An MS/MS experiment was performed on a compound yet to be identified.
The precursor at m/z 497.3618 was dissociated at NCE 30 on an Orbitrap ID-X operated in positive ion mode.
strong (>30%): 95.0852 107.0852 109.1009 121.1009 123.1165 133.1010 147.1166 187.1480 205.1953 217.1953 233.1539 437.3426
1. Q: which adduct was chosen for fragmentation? [M+H-H2O]+
2. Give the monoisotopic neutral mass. 514.3658
3. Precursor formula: C32H49O4+
4. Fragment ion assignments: 187.1480 C14H19+, 121.1009 C9H13+, 109.1009 C8H13+
5. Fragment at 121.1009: C9H13+
6. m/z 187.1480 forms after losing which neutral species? C18H30O4
7. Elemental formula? C32H50O5
8. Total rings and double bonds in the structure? 8
9. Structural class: Lipids and lipid-like molecules > Prenol lipids
10. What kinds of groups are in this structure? carboxylic acid; ester; alcohol
11. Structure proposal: CC(=O)OC1CCC2(C)C(CCC3(C)C2C(O)C=C2C4C(C)C(C)CCC4(C)CCC23C)C1(C)C(=O)O
12. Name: 3-O-acetyl-11-hydroxy-beta-boswellic acid
13. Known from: Boswellia sacra
